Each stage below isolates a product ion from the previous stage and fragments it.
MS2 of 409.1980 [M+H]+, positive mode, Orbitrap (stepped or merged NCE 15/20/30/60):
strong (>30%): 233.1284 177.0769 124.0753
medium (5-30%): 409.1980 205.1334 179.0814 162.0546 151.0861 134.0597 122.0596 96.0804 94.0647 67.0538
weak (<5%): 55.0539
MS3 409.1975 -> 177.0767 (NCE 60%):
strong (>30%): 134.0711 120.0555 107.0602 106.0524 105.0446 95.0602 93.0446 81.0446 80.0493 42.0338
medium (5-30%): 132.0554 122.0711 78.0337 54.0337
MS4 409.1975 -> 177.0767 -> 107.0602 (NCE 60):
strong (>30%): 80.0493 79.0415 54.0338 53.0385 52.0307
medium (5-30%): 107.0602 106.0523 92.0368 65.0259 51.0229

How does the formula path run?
C21H25N6O3+ -(C13H16N2O2)-> C8H9N4O+ -(C2H2N2O)-> C6H7N2+
Anyone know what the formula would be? C21H24N6O3. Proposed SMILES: C1CCc2c(C(=O)N3CCC(Oc4ncc(-c5cnn(C)c5)cn4)CC3)noc2C1.
